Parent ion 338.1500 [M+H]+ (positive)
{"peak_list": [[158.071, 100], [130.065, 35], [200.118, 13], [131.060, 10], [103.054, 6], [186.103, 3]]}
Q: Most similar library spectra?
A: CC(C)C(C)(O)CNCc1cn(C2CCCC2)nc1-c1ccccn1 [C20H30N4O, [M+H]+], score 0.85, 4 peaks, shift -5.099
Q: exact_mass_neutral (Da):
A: 337.1426
Q: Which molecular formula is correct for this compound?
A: C19H19N3O3
Q: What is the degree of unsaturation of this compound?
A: 12
Q: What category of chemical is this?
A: Organooxygen compounds / Carbonyl compounds
Q: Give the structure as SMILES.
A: c1cnc(-c2ccnn2C(C)C)c(COc2cccc(O)c2C=O)c1
Q: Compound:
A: Voxelotor
Q: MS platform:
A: Orbitrap ID-X
Q: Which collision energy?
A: NCE 20/30/60 merged
